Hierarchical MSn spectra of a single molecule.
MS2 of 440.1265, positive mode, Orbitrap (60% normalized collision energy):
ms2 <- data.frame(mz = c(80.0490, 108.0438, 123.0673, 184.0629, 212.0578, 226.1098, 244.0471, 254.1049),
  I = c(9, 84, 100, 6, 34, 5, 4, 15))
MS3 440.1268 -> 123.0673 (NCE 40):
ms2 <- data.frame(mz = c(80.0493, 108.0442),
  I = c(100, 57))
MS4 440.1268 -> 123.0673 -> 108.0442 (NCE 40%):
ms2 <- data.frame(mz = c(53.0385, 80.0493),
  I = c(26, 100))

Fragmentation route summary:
C22H22N3O5S+ -(C15H13N2O4S)-> C7H9NO+ -(CH3)-> C6H6NO+
ADDUCT: [M+H]+
FORMULA: C22H21N3O5S
SMILES: CCCN1C(=O)c2cc(S(=O)(=O)Nc3ccccc3OC)ccc2Oc2cccnc21
